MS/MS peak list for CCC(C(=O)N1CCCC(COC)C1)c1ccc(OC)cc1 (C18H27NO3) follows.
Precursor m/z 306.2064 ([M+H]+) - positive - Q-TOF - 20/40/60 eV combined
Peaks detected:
[121.0657, 100] [C8H9O+] [149.0971, 72] [C10H13O+] [130.1236, 56] [C7H16NO+] [306.2070, 28] [C18H28NO3+] [91.0550, 17] [C7H7+] [98.0971, 9] [C6H12N+] [77.0389, 4] [C6H5+] [134.0734, 3] [C9H10O+] [78.0463, 2] [C6H6+]
